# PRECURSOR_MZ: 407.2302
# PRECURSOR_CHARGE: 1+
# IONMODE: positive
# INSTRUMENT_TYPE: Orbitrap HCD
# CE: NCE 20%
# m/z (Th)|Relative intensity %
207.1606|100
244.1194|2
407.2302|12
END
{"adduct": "[M+H]+", "candidate_formulas": "C21H26N8O (-0.1 ppm), C15H31ClF4N6 (-1.4 ppm), C20H36ClFN2OS (+2.1 ppm); 32 CHNOPSFCl formulas within 5 ppm", "formula": "C21H26N8O", "precursor_ion": "C21H27N8O+", "smiles": "CC1c2nnc(C3CCCC3)n2CCN1C(=O)Nc1ccn(Cc2ccncc2)n1"}
